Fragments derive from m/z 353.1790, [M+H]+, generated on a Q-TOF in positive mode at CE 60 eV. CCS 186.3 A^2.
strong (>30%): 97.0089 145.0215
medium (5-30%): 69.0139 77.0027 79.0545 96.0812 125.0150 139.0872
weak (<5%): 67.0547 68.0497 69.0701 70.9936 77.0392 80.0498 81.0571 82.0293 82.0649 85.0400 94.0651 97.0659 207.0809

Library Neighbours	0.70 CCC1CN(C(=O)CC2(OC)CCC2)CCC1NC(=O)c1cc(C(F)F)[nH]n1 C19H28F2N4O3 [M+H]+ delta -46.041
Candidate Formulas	C12H25F5N4S (-0.8 ppm), C9H24ClF3N8O (+1.0 ppm), C17H22F2N4O2 (+1.8 ppm); 52 CHNOPSFCl formulas within 10 ppm
Formula	C17H22F2N4O2
Fragments	145.0215 C5H3F2N2O+, 125.0150 C5H2FN2O+, 96.0812 C6H10N+, 79.0545 C6H7+, 77.0027 C5HO+
Smiles	C1CC1(C)CC(=O)N1CC2CCC(C1)N2C(=O)c1cc(C(F)F)[nH]n1
